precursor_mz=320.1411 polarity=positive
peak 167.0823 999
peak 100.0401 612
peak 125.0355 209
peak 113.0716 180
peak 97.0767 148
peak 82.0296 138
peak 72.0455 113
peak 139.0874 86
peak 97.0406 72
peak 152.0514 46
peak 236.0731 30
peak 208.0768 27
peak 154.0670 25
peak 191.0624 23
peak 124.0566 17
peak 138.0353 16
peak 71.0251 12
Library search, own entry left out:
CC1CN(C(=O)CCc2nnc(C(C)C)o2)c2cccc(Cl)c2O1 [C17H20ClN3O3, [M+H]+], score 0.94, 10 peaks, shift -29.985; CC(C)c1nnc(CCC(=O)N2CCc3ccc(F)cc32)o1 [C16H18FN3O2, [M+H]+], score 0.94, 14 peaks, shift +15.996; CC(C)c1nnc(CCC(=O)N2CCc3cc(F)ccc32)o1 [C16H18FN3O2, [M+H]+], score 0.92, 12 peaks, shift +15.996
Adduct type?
[M+H]+
Formula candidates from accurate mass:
C9H24ClFN5O2P (-0.6 ppm), C16H18FN3O3 (+1.9 ppm), C11H19ClFN7O (+4.6 ppm), C16H21N3O2S (-5.1 ppm), C24H17N (-7.1 ppm); 43 CHNOPSFCl formulas within 10 ppm
Determine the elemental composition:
C16H18FN3O3
Elemental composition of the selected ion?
C16H19FN3O3+
Key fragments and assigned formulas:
113.0716 C5H9N2O+, 100.0401 C4H6NO2+, 97.0767 C5H9N2+
Can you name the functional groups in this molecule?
amide; benzene ring; aryl fluoride
2D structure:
CC(C)c1nnc(CCC(=O)N2CCOc3ccc(F)cc32)o1
MS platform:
Bruker timsTOF Pro 2
CE:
40 eV
CCS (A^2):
177.4
